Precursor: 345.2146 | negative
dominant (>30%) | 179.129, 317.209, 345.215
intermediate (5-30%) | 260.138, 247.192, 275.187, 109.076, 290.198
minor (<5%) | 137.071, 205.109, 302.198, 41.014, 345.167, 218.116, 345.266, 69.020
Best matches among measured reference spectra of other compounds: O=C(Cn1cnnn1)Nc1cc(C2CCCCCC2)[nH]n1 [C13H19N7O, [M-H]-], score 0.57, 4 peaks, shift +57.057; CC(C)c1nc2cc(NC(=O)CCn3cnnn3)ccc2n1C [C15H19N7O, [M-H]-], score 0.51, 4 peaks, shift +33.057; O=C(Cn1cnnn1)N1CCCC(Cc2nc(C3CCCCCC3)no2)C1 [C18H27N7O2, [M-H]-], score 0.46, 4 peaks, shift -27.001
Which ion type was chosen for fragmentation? [M-H]-
How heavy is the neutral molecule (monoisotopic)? 346.2230
Formula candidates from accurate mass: C11H26F4N8 (+0.6 ppm), C15H30N4O5 (+0.7 ppm), C18H35ClN2S (+2.7 ppm), C16H26N8O (-3.1 ppm); 8 CHNOPSFCl formulas within 5 ppm
From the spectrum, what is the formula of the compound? C16H26N8O
Peak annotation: 275.187 C15H23N4O-, 247.192 C14H23N4-, 179.129 C9H15N4-
Groups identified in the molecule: amide
Identify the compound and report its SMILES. CC(CC)C(C(=O)Nc1n[nH]c(CCC2CCCC2)n1)n1cnnn1
Instrument: Orbitrap ID-X
Collision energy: NCE 30%
